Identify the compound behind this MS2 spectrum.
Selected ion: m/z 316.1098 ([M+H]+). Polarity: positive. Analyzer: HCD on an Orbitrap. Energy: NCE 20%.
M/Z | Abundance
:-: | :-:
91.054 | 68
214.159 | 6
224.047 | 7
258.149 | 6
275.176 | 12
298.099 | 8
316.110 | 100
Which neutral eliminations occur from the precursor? H2O (water) to 298.099, C7H8 (toluene) to 224.047. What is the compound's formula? C18H18ClNO2. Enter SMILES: c1(C2CN(Cc3ccccc3)CC2C(=O)O)ccc(Cl)cc1.
